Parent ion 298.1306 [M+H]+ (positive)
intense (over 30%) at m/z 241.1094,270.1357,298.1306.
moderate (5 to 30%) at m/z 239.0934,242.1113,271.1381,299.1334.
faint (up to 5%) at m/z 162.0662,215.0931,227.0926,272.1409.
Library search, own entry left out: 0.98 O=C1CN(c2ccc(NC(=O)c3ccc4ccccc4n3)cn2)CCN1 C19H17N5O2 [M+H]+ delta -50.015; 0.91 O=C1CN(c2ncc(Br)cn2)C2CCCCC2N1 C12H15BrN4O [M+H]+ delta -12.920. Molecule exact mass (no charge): 297.1226. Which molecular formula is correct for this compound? C15H15N5O2. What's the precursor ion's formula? C15H16N5O2+. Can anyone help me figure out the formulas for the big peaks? 270.1357 C14H16N5O+; 241.1094 C13H13N4O+; 239.0934 C13H11N4O+. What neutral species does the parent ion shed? CO (carbon monoxide) to 270.1357. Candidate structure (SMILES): O=C1CN(c2ccc(NC(=O)c3ccccn3)cn2)CCN1. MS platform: Bruker timsTOF Pro 2. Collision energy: 20 eV. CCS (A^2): 174.5.
